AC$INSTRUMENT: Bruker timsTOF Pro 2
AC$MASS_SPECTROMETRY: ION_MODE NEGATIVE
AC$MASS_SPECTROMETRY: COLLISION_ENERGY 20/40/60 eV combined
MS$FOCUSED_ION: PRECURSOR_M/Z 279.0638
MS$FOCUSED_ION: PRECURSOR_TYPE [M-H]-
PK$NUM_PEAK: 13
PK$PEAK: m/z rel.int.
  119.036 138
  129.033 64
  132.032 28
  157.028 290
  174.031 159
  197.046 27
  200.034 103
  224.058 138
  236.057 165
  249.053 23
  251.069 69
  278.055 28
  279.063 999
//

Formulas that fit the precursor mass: C13H8N6O2 (+0.7 ppm), C18H13FS (-4.0 ppm), C12H12N2O6 (+5.5 ppm), C21H9F (+8.0 ppm); 48 CHNOPSFCl formulas within 10 ppm. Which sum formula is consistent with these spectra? C13H8N6O2. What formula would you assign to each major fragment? 251.069 C12H7N6O-, 200.034 C9H4N4O2-, 119.036 C5H3N4-. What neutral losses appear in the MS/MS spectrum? CO (carbon monoxide) to 251.069. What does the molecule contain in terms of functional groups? benzene ring; imidazole; pyrimidine. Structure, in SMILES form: O=c1[nH]c2cccc(-c3nc(-c4ccncn4)no3)c2[nH]1.
